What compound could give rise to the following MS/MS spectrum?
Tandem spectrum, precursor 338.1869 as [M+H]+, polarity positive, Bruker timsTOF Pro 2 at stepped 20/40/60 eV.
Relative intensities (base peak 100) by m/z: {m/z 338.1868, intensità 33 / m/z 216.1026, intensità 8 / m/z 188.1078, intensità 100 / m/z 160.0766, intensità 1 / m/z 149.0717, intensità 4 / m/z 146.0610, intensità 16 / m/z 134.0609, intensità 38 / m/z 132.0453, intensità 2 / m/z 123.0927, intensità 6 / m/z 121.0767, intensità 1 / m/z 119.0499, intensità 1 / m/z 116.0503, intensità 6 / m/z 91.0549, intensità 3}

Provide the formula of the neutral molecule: C20H23N3O2. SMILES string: Cc1ccnc(C)c1NC(=O)C(C(C)C)N1Cc2ccccc2C1=O. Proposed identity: (2R)-N-(2,4-dimethylpyridin-3-yl)-3-methyl-2-(1-oxo-2,3-dihydro-1H-isoindol-2-yl)butanamide.
